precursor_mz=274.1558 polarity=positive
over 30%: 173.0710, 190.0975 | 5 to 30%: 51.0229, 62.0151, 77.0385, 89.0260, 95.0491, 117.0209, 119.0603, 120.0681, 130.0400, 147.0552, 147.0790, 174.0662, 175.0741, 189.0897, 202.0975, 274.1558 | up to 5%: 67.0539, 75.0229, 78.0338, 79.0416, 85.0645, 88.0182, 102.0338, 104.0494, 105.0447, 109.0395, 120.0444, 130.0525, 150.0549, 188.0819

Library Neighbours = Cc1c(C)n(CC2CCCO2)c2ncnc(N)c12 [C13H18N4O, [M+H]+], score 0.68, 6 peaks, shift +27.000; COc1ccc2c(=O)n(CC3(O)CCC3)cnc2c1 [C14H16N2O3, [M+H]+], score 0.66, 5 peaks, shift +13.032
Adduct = [M+H]+
Neutral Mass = 273.1477
Formula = C15H19N3O2
Smiles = COc1ccc2nc(NCC3CCCO3)c(C)nc2c1
Instrument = Orbitrap ID-X, MSn scans merged into one pseudo-MS2
Collision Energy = stepped or merged NCE 20/40/45/60
